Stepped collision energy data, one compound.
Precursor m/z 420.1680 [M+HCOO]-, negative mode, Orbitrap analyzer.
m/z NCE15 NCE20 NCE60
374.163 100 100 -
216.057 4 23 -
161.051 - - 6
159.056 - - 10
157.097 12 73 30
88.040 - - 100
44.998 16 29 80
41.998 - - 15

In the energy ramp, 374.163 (C18H21FN5O3-) starts as the base peak and 88.040 (C3H6NO2-) ends as it.
{"formula": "C18H22FN5O3", "smiles": "COCC(=O)N1CCN(C(=O)NCc2ccc(-n3ccnc3)c(F)c2)CC1"}
